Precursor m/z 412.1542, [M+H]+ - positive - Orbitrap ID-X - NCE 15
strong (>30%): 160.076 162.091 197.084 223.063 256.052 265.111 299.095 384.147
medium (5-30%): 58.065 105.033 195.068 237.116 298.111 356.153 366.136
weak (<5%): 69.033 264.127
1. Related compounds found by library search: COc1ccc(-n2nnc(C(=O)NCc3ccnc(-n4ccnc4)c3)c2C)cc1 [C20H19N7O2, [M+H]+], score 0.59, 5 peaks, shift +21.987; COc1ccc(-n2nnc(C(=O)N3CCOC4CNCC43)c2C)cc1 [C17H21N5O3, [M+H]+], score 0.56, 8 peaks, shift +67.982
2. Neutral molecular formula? C21H22ClN5O2
3. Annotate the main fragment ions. 265.111 C14H18ClN2O+, 237.116 C13H18ClN2+, 223.063 C11H12ClN2O+, 197.084 C10H14ClN2+, 195.068 C10H12ClN2+, 69.033 C4H5O+, 58.065 C3H8N+
4. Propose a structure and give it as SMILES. CCC(C(=O)N1CCN(c2cccc(Cl)c2)CC1)n1nnc2ccccc2c1=O
